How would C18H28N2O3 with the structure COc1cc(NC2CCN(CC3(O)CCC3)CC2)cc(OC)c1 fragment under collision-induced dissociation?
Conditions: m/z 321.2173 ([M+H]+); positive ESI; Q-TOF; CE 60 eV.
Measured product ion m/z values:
strong (>30%): 67.0552 [C5H7+] 84.0817 [C5H10N+]
medium (5-30%): 82.0662 [C5H8N+] 94.0658 [C6H8N+] 96.0810 [C6H10N+] 154.0862 [C8H12NO2+] 176.0713 [C10H10NO2+] 190.0873 [C11H12NO2+]
Collision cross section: 183.0
